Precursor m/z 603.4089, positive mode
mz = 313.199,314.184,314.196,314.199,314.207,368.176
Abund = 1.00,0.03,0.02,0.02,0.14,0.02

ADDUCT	[2M+Na]+
FORMULA	C16H26N4O
FRAGMENTS	313.199 C16H26N4NaO+
INSTRUMENT	Bruker timsTOF Pro 2
COLLISION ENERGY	20 eV
